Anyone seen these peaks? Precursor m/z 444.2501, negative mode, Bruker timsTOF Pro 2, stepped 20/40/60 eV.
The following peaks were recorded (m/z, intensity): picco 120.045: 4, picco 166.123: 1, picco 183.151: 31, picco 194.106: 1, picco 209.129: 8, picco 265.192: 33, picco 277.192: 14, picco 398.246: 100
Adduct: [M+HCOO]-
Neutral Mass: 399.2522
Precursor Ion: C24H34N3O5-
Fragments: 398.246 C23H32N3O3-; 277.192 C16H25N2O2-; 265.192 C15H25N2O2-; 209.129 C11H17N2O2-; 183.151 C10H19N2O-
Neutral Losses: CH2O2 (formic acid from the adduct) to 398.246
Formula: C23H33N3O3
Rdbe: 9
Groups: amide, benzene ring, piperidine
Smiles: C1CCCC1CNC(=O)C(C)(C)NC(=O)C1CCCN(C(=O)c2ccccc2)C1
Name: 2-[(1-benzoylpiperidin-3-yl)formamido]-N-(cyclopentylmethyl)-2-methylpropanamide
